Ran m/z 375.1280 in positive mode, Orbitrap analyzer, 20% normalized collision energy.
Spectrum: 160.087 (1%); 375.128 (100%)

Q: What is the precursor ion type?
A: [M+H]+
Q: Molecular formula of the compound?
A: C18H19FN4O2S
Q: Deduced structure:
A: Cc1cc(F)ccc1S(=O)(=O)NCCn1nc(-c2cccnc2)cc1C
